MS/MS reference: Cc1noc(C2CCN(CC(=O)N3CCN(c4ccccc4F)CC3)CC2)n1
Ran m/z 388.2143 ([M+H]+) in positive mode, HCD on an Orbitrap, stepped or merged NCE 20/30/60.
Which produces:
- Big peaks [above 30% of base peak]: 180.1133
- Mid-size peaks [5-30%]: 388.2145, 137.0709, 96.0805, 69.0445
- Small peaks [below 5%]: 83.0238
